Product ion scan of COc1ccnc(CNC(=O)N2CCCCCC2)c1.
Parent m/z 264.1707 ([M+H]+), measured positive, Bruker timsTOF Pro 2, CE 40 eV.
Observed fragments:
mass	rel. int.
165.067	380
140.071	37
126.092	32
122.061	1000
100.113	68
98.097	27
92.050	52
